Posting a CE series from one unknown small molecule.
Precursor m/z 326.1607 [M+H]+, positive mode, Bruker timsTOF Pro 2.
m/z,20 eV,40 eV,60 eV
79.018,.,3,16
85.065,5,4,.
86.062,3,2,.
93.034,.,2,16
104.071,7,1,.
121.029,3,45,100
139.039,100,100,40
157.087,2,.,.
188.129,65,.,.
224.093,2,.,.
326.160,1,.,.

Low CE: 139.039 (C7H7O3+) most intense. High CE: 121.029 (C7H5O2+) most intense.
Formula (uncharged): C16H23NO6
Top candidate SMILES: Cc1oc(CN(C)C(=O)CCOCC2CCCO2)cc1C(=O)O
Name: 2-methyl-5-({N-methyl-3-[(oxolan-2-yl)methoxy]propanamido}methyl)furan-3-carboxylic acid
